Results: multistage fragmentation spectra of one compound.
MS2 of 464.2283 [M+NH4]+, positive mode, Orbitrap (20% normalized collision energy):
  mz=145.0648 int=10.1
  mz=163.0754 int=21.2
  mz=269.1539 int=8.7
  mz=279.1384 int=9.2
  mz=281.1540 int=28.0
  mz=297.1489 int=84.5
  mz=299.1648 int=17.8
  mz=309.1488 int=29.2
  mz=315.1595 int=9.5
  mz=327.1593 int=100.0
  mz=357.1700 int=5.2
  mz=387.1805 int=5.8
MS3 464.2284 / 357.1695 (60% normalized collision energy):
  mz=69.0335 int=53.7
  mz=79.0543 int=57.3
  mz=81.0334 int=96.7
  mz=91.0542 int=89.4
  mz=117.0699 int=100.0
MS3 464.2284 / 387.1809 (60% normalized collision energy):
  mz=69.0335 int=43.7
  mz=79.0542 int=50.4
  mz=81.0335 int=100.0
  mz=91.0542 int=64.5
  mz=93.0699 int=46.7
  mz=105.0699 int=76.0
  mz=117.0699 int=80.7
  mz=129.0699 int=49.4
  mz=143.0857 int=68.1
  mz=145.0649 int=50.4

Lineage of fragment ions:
C24H34NO8+, minus C3H9NO3 gives C21H25O5+
C24H34NO8+, minus C2H7NO2 gives C22H27O6+
Formula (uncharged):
C24H30O8
Inferred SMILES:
C1CC2C3(CC(c4ccoc4)OC3OC(C)=O)C(C)CC(=O)C2(COC(C)=O)C2(C1)CO2
State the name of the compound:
Gnaphalidin
Biological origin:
Teucrium gnaphalodes
